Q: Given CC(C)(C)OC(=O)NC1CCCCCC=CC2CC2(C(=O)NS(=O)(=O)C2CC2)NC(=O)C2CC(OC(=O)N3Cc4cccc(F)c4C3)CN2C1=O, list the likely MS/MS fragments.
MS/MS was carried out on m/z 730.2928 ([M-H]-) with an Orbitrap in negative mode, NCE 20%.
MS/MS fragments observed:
strong (>30%): 120.0118 [C3H6NO2S-] 730.2903 [C35H45FN5O9S-]
medium (5-30%): 180.0457 428.2169
weak (<5%): 310.1538 491.2059 535.1966 549.2358 630.2390
